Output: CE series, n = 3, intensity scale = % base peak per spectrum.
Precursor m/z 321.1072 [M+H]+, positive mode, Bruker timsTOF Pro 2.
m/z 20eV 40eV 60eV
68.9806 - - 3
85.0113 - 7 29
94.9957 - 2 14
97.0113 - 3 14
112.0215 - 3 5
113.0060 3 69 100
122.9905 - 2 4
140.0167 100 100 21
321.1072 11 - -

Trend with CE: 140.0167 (C6H6NOS+) dominant early, 113.0060 (C5H5OS+) dominant late.
Fragments: 140.0167 C6H6NOS+, 113.0060 C5H5OS+
Formula: C16H17FN2O2S
Smiles: NC(=O)c1csc(CN2CCOC(c3cccc(F)c3)C2)c1
